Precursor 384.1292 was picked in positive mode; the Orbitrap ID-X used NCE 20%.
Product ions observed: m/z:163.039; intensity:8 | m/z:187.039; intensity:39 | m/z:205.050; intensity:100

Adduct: [M+NH4]+
Neutral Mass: 366.0951
Precursor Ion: C17H22NO9+
Formula: C17H18O9
Rdbe: 9
Class: Organooxygen compounds / Carbohydrates and carbohydrate conjugates
Smiles: c1(C=CC(=O)O)ccc2occc2c1OC1OC(CO)C(O)C(O)C1O
